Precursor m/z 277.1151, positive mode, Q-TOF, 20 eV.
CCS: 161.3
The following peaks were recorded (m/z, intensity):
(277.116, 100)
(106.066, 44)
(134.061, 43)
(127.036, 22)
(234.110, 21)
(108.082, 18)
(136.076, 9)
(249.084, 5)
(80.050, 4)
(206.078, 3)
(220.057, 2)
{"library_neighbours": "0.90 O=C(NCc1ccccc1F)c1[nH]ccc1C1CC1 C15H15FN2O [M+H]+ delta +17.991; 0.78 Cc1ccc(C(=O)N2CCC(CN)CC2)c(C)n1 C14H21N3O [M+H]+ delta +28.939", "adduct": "[M+H]+", "neutral_mass": "276.1074", "formula": "C15H14F2N2O", "precursor_ion": "C15H15F2N2O+", "name": "3-cyclopropyl-N-[(3,5-difluorophenyl)methyl]-1H-pyrrole-2-carboxamide", "smiles": "O=C(NCc1cc(F)cc(F)c1)c1[nH]ccc1C1CC1"}
